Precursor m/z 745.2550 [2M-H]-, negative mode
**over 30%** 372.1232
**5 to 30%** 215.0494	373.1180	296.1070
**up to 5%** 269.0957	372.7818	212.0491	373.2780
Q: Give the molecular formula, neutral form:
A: C15H23N3O6S
Q: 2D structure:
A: COCC1(C(=O)O)CCCN1S(=O)(=O)c1cnn(C2CCOCC2)c1
Q: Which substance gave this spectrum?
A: 2-(methoxymethyl)-1-{[1-(oxan-4-yl)-1H-pyrazol-4-yl]sulfonyl}pyrrolidine-2-carboxylic acid
Q: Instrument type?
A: Bruker timsTOF Pro 2
Q: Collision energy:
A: 40 eV
Q: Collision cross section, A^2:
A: 252.9
